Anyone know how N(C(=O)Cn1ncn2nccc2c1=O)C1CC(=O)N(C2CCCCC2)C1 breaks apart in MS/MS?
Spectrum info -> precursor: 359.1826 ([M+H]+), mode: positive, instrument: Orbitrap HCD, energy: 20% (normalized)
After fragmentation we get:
strong (>30%): 166.1227 [C10H16NO+]
medium (5-30%): 84.0444 [C4H6NO+] 149.0459 [C6H5N4O+] 177.0408 [C7H5N4O2+] 277.1048 [C11H13N6O3+] 359.1825 [C17H23N6O3+]
weak (<5%): 183.1493 [C10H19N2O+] 194.0673 [C7H8N5O2+] 229.0611
